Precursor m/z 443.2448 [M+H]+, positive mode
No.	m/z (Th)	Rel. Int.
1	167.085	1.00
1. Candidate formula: C27H30N4O2
2. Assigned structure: O=C(c1cc(C2CCOCC2)ncn1)N1CCN(C(c2ccccc2)c2ccccc2)CC1
3. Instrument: Orbitrap ID-X
4. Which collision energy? 15% (normalized)
